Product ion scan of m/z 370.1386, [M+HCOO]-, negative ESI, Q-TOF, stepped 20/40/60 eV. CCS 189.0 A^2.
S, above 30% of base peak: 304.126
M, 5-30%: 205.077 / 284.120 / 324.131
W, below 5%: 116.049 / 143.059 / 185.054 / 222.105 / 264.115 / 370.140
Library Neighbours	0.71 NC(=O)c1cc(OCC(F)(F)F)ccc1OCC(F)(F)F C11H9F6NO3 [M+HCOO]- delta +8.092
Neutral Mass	325.1402
Candidate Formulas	C16H18F3N3O (+0.6 ppm), C15H23ClF3NO (-5.0 ppm), C15H26Cl2FNO (+8.8 ppm), C8H19F4N5O4 (+9.5 ppm); 40 CHNOPSFCl formulas within 10 ppm
Formula	C16H18F3N3O
Smiles	CC(=O)NC1CCC(C(F)(F)F)N(Cc2cccc(C#N)c2)C1
